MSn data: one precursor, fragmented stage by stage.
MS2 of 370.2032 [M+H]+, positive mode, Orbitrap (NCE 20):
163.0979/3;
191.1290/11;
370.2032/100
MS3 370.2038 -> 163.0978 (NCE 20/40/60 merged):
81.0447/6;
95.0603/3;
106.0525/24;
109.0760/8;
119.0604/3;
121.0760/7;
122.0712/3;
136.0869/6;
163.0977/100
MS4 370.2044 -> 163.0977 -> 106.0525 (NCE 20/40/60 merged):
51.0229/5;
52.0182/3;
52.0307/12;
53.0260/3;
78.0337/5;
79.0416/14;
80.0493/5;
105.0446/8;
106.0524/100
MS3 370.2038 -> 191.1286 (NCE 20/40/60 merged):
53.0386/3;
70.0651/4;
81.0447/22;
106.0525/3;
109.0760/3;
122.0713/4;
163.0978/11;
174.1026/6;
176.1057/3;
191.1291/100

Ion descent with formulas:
C20H25FN5O+ -(C12H14FNO)-> C8H11N4+ -(C2H5N2)-> C6H6N2+
C20H25FN5O+ -(C10H10FNO)-> C10H15N4+
Top-ranked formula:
C20H24FN5O
Which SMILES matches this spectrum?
Cc1nc(C(=O)N2CCCc3cc(F)ccc32)nc(N2CCC(N)C2)c1C
